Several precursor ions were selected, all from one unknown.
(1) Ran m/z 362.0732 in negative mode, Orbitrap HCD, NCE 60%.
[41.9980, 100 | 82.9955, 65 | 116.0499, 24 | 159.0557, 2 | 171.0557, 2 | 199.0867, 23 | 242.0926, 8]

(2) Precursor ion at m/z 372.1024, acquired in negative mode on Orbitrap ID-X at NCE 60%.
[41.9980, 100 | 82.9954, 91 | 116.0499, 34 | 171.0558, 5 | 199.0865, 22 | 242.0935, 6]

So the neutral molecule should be 327.1038 from 362.0732 as [M+Cl]-, 327.1042 from 372.1024 as [M+HCOO]-.
Q: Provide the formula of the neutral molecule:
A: C17H17N3O2S
Q: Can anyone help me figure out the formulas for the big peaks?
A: from the [M+HCOO]- precursor, 242.0935 C13H12N3O2-; 171.0558 C10H7N2O-; 116.0499 C8H6N-; 82.9954 C4H3S-; 41.9980 CNO-
Q: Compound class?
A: Organoheterocyclic compounds > Indoles and derivatives > Indolecarboxylic acids and derivatives
Q: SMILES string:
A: O=C(NCCCNC(=O)c1cccs1)c1cc2ccccc2[nH]1
